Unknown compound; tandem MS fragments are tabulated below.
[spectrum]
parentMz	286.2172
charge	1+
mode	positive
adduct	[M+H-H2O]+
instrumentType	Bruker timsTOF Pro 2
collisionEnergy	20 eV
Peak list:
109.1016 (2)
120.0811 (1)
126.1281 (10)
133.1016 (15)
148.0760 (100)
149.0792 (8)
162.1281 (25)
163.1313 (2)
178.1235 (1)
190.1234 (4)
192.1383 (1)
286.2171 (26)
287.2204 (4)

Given [M+H-H2O]+, one obtains M = 286.2172 + 17.0033 = 303.2205 Da.
Q: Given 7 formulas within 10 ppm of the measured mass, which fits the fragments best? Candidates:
C16H30FNO3 -1.6 ppm, 7%
C19H29NO2 +2.2 ppm, 91%
C12H26FN7O +7.3 ppm, 31%
C16H33NO2S -8.9 ppm, 7%
Only C19H29NO2 explains m/z 178.1235, assigning it to C11H16NO+; C12H26FN7O does not.
C19H29NO2 was retained as the molecular formula: +2.2 ppm, RDBE 6, best fragment agreement.
So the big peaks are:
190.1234 C12H16NO+, loss of C7H12
162.1281 C11H16N+, loss of C8H12O
148.0760 C9H10NO+, loss of C10H18
133.1016 C10H13+, loss of C9H15NO
126.1281 C8H16N+, loss of C11H12O
Interpreted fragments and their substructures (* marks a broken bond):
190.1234 *CNC(=O)Cc1cccc(C(C)C)c1
148.0760 *CNC(=O)Cc1cccc(*)c1
133.1016 *Cc1cccc(C(C)C)c1
126.1281 *NCC1(*)CCCC1(C)C
Structure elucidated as CC(C)c1cccc(CC(=O)NCC2(O)CCCC2(C)C)c1; its formula is C19H29NO2.
